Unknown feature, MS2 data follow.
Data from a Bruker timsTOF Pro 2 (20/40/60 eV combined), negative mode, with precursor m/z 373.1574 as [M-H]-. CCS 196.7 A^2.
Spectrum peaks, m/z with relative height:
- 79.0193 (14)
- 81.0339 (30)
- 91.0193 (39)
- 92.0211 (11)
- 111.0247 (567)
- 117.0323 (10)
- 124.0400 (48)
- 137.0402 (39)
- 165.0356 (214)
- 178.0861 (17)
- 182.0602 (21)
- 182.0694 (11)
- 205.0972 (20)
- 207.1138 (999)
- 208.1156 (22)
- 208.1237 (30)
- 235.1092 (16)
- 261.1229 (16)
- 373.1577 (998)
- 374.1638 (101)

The [M-H]- assignment implies a neutral mass of 373.1574 + 1.0073 = 374.1647 Da.
A 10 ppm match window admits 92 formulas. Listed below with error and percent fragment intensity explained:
C20H23FN2O4 +1.3 ppm, 95%
C16H22N8OS +2.5 ppm, 95%
C14H24FN6O3P +4.1 ppm, 95%
C23H22N2O3 +4.4 ppm, 95%
C20H26N2O3S -4.6 ppm, 95%
C20H23FN2O4 and C23H22N2O3 tie on the fragments. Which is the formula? C20H23FN2O4 (+1.3 ppm, RDBE 10).
Working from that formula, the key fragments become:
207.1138 C11H15N2O2-, loss of C9H7FO2
165.0356 C9H6FO2-, loss of C11H16N2O2
124.0400 C6H6NO2-, loss of C14H16FNO2
111.0247 C6H4FO-, loss of C14H18N2O3
91.0193 C6H3O-, loss of C14H19FN2O3
81.0339 C5H5O-, loss of C15H17FN2O3
Which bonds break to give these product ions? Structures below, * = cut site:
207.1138 *N1CCC(NC(=O)c2ccoc2C)CC1
165.0356 *C(=O)C(C)Oc1cccc(F)c1
124.0400 *NC(=O)c1ccoc1C
111.0247 *Oc1cccc(F)c1
It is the C20H23FN2O4 compound drawn as Cc1occc1C(=O)NC1CCN(C(=O)C(C)Oc2cccc(F)c2)CC1.
